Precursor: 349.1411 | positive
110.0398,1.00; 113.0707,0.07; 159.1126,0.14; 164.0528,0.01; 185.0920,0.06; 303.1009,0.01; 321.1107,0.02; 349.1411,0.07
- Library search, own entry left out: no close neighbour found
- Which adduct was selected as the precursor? [M+H]+
- Possible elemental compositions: C12H22Cl2N8 (-1.8 ppm), C15H17FN6O3 (-2.3 ppm), C23H18F2O (+3.6 ppm), C14H24N2O6S (-4.8 ppm); 46 CHNOPSFCl formulas within 5 ppm
- Formula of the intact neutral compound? C15H17FN6O3
- Compound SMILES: CCOC(=O)N1CCN(C(=O)c2nnn(-c3ccc(F)cc3)n2)CC1
- MS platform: Orbitrap ID-X
- CE: 20% (normalized)
